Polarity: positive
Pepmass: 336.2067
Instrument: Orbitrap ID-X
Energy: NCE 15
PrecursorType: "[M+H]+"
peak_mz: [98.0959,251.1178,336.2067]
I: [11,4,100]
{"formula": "C21H25N3O", "fragments": "251.1178 C16H15N2O+; 98.0959 C6H12N+", "groups": "tertiary amine, benzene ring, piperidine, imidazole", "smiles": "c1ccc(OCCn2c(CN3CCCCC3)nc3ccccc32)cc1"}
